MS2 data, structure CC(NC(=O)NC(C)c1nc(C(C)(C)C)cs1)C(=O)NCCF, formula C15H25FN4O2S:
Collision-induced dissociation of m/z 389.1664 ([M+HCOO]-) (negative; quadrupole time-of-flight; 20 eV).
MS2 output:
113.072=4 <C5H9N2O->
133.079=36 <C5H10FN2O->
159.058=3 <C6H8FN2O2->
280.112=5 <C13H18N3O2S->
323.154=14 <C15H23N4O2S->
343.161=100 <C15H24FN4O2S->
Ion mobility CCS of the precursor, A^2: 199.2
